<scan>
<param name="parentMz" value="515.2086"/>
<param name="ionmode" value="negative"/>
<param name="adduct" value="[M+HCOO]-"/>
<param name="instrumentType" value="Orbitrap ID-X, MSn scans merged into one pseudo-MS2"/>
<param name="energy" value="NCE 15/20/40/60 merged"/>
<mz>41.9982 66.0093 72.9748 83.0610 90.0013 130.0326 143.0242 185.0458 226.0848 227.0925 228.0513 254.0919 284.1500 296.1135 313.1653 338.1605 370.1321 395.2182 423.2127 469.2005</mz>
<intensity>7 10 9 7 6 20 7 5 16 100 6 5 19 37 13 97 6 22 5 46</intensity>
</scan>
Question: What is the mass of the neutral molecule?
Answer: 470.2100
Question: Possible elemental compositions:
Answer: C25H33F3O3S (+0.3 ppm), C31H26N4O (-0.6 ppm), C23H30N6O3S (+0.8 ppm), C22H40ClFO3S2 (+2.7 ppm), C19H35F5O5S (-4.5 ppm); 107 CHNOPSFCl formulas within 5 ppm
Question: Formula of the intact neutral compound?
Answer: C23H30N6O3S
Question: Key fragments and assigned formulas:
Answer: 469.2005 C23H29N6O3S-, 130.0326 C5H8NOS-, 90.0013 C2H4NOS-, 72.9748 C2HOS-, 41.9982 CNO-
Question: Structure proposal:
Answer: CCCn1c(=O)c2ccc(C(=O)NC3CCCC3)cc2n2c(SCC(=O)NC(C)C)nnc12
